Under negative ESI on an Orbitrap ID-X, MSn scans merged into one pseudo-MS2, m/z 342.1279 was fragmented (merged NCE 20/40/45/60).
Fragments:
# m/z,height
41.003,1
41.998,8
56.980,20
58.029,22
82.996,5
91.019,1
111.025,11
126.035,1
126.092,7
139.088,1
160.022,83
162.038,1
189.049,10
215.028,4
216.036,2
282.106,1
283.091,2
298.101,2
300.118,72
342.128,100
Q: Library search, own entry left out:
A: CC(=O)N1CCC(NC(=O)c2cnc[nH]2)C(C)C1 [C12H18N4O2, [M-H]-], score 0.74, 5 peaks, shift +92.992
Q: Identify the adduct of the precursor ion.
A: [M-H]-
Q: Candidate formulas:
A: C17H23ClFNO3 (+0.4 ppm), C18H21N3O2S (-0.8 ppm), C12H20F3N3O5 (-1.0 ppm), C13H22ClN7S (+1.7 ppm), C12H27Cl2N5S (-3.6 ppm); 28 CHNOPSFCl formulas within 5 ppm
Q: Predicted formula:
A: C18H21N3O2S
Q: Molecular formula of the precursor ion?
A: C18H20N3O2S-
Q: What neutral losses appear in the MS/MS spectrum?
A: C2H2O (ketene) to 300.118
Q: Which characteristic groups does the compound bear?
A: amide; pyridine; piperidine; thiophene
Q: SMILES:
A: c1cc(CNC(=O)C2CCN(C(C)=O)CC2)cc(-c2cccs2)n1
